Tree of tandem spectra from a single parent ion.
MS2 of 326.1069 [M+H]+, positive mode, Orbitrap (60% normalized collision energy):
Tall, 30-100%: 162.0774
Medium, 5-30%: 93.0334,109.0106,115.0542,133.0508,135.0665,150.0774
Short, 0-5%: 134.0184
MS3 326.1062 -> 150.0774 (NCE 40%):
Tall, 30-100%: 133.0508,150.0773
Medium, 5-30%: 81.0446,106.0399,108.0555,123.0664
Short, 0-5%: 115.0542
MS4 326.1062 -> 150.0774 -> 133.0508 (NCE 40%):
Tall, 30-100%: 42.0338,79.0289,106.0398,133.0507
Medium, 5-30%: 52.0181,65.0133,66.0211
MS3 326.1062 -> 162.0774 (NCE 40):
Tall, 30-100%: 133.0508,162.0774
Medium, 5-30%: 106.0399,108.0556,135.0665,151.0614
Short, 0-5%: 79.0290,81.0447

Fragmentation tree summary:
C16H16N5OS+ -(C10H8OS)-> C6H8N5+ -(H3N)-> C6H5N4+
C16H16N5OS+ -(C9H8OS)-> C7H8N5+
Which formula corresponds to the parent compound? C16H15N5OS
Assigned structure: Cn1cnc2c(NCC(c3ccsc3)c3ccco3)ncnc21
